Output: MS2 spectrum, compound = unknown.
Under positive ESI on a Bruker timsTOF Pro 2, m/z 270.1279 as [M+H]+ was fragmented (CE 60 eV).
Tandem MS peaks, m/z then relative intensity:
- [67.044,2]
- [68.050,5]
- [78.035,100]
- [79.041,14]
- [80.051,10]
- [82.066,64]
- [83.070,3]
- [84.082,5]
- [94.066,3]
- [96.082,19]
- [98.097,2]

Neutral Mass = 269.1198
Precursor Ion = C12H20N3O2S+
Fragments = 96.082 C6H10N+, 82.066 C5H8N+, 78.035 C5H4N+
Diagnostic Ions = 84.082 = tetrahydropyridinium (piperidine type)
Formula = C12H19N3O2S
Rdbe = 5
Groups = secondary amine; sulfonamide; pyridine; piperidine
Smiles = CNCC1CCCN(S(=O)(=O)c2cccnc2)C1
